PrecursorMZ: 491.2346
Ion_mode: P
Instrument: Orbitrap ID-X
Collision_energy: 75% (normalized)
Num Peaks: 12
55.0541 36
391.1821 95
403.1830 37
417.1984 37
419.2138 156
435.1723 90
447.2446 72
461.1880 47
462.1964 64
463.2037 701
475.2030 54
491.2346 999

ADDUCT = [M]+
FORMULA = C32H31N2O3+
GROUPS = carboxylic acid, aniline nitrogen, benzene ring
SMILES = c12c3c4c(cc1=C(c1ccccc1C(=O)O)c1cc5c6c(c1O2)CCCN6CCC5)CCC[N+]=4CCC3
